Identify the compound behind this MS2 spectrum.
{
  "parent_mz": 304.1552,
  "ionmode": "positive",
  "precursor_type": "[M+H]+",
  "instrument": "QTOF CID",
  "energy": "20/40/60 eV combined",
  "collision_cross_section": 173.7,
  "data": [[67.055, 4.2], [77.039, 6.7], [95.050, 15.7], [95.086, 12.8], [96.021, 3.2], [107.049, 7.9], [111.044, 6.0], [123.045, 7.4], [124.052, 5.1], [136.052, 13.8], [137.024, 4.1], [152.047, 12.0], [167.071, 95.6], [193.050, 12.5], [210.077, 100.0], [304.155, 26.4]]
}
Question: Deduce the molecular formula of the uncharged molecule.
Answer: C17H21NO4
Question: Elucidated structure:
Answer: COc1cc(C(=O)NC2(C)CC=CCC2)cc2c1OCCO2
